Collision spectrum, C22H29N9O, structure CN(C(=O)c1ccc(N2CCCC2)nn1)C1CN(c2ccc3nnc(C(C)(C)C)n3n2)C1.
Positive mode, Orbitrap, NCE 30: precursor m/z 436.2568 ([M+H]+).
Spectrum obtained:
tall (>30%): 177.113	204.124	205.132	233.140
medium (5-30%): 231.124	245.140	273.146	340.188	436.257
short (<5%): 162.066	230.140	232.132
